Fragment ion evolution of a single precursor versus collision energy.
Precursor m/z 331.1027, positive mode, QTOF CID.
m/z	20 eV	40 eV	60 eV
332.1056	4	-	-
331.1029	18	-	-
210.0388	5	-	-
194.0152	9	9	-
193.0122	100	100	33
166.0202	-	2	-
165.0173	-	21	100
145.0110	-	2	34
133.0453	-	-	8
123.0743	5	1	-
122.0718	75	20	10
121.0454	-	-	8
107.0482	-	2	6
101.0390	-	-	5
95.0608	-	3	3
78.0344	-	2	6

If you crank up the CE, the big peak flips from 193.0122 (C10H6FOS+) to 165.0173 (C9H6FS+).
Which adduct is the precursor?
[M+H]+
Annotate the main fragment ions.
193.0122 C10H6FOS+; 165.0173 C9H6FS+; 145.0110 C9H5S+; 122.0718 C6H8N3+
Give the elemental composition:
C16H15FN4OS
Connectivity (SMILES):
Cc1c(C(=O)NC2(c3nnc[nH]3)CCC2)sc2cccc(F)c12
